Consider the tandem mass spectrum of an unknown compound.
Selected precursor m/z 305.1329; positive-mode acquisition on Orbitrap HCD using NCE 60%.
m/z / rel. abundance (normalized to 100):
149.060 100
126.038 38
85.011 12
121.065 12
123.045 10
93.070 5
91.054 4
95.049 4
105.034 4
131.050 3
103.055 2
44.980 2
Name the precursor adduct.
[M+H]+
So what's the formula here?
C16H20N2O2S
What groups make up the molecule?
tertiary amine; benzene ring; thiazole
Proposed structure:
Cc1nc(C)c(CN(C)Cc2ccc3c(c2)OCCO3)s1
Compound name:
[(2,3-dihydro-1,4-benzodioxin-6-yl)methyl][(2,4-dimethyl-1,3-thiazol-5-yl)methyl]methylamine
